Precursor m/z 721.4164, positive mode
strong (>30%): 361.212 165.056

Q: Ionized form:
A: [2M+H]+
Q: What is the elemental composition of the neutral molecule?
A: C20H28N2O4
Q: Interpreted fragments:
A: 361.212 C20H29N2O4+, 165.056 C9H9O3+
Q: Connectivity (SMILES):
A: COc1ccc(C(=O)N2CCC(NC(=O)C(C)C3CC3)CC2)cc1OC
Q: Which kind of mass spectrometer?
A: Bruker timsTOF Pro 2
Q: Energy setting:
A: stepped 20/40/60 eV
Q: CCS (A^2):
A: 275.8
